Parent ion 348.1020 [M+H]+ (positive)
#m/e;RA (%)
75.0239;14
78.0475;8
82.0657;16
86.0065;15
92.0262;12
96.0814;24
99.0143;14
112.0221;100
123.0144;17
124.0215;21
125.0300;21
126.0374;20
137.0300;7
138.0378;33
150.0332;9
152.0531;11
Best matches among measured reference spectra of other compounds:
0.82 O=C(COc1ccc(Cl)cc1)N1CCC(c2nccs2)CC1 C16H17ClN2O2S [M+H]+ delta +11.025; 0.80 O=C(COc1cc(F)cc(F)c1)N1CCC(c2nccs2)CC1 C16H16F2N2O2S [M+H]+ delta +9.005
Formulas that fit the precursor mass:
C17H13N7S (-1.7 ppm), C16H17N3O4S (+2.2 ppm), C11H23FNO6PS (-5.9 ppm), C10H17ClF3N5O3 (-7.1 ppm), C15H20F2NO2PS (+7.7 ppm); 86 CHNOPSFCl formulas within 10 ppm
Elemental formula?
C16H17N3O4S
Ion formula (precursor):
C16H18N3O4S+
Translate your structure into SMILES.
O=C(COc1ccc([N+](=O)[O-])cc1)N1CCC(c2nccs2)CC1
Instrument:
Bruker timsTOF Pro 2
Which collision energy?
60 eV
Collision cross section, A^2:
170.8
